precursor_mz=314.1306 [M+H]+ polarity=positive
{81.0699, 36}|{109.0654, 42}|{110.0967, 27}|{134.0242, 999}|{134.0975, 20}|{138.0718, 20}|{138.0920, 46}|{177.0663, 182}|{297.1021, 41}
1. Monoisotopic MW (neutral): 313.1227
2. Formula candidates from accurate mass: C12H19F4N3S (-0.8 ppm), C17H16FN3O2 (+2.1 ppm), C14H20ClF4N (+4.1 ppm), C9H21ClFN7S (-5.9 ppm), C10H21F2N5S2 (+8.6 ppm); 35 CHNOPSFCl formulas within 10 ppm
3. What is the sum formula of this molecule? C17H16FN3O2
4. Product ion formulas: 297.1021 C17H14FN2O2+; 177.0663 C9H9N2O2+; 134.0242 C7H4NO2+
5. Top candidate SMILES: Cc1oc(C#N)cc1C(=O)N1CCNC(c2cccc(F)c2)C1
6. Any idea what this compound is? 4-[3-(3-fluorophenyl)piperazine-1-carbonyl]-5-methylfuran-2-carbonitrile
7. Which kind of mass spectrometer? Bruker timsTOF Pro 2
8. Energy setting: 40 eV
9. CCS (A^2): 183.2
